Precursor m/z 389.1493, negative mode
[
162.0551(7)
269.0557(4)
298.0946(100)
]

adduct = [M-H]-
neutral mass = 390.1580
formula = C23H22N2O4
fragments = 298.0946 C16H14N2O4-, 269.0557 C14H9N2O4-, 162.0551 C9H8NO2-
smiles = c1(OCc2ccccc2)ccc(C=NNc2ccccc2C(=O)O)cc1OCC
instrument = Orbitrap ID-X
collision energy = NCE 20
